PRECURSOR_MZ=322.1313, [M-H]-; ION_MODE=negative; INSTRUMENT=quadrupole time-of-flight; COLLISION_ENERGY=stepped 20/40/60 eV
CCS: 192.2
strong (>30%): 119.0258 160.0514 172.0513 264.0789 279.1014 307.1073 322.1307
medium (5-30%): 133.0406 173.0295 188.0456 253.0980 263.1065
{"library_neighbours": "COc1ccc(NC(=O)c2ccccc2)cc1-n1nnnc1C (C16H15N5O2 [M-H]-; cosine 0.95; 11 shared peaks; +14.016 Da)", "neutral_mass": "323.1382", "formula": "C17H17N5O2", "fragments": "307.1073 C16H13N5O2-, 172.0513 C9H6N3O-, 160.0514 C8H6N3O-", "groups": "amide, methoxy, benzene ring", "smiles": "COc1ccc(NC(=O)c2cccc(C)c2)cc1-n1nnnc1C"}
